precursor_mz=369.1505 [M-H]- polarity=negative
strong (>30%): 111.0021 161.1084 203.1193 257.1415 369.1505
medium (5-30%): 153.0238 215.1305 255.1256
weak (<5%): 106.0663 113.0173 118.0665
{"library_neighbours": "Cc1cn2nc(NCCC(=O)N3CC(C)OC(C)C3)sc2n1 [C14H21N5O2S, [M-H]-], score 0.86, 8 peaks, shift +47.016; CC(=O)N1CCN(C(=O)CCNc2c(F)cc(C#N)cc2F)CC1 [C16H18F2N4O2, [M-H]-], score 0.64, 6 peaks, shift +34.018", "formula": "C18H22N6OS", "fragments": "203.1193 C12H15N2O-, 161.1084 C10H13N2-, 153.0238 C5H5N4S-, 118.0665 C8H8N-, 106.0663 C7H8N-", "smiles": "Cc1cn2nc(NCCC(=O)N3CCN(c4ccccc4)CC3)sc2n1", "instrument": "Bruker timsTOF Pro 2", "collision_energy": "stepped 20/40/60 eV", "ccs": "191.6"}
